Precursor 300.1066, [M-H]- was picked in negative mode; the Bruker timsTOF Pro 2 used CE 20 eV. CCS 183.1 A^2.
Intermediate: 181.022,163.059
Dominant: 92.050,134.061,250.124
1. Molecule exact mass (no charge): 301.1136
2. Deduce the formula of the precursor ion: C17H18NO2S-
3. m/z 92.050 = C6H6N-
4. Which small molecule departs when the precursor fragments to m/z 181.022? C9H11
5. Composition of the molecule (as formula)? C17H19NO2S
6. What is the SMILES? C(=O)(CS(=O)Cc1cc(C)ccc1C)Nc1ccccc1
